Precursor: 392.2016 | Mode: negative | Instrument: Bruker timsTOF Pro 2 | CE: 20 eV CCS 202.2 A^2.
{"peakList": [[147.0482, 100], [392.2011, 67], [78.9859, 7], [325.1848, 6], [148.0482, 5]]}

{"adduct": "[M-H]-", "neutral_mass": "393.2086", "candidate_formulas": "C20H31N3O3S (+0.7 ppm), C15H26F3N7O2 (-2.9 ppm), C13H28FN9O2S (+4.6 ppm), C18H30F3N3OS (+6.9 ppm); 60 CHNOPSFCl formulas within 10 ppm", "formula": "C20H31N3O3S", "fragments": "147.0482 C6H11O2S-; 78.9859 CH3O2S-", "smiles": "CC(CNC(=O)CC1(CS(C)(=O)=O)CC1)N1CCN(c2ccccc2)CC1"}
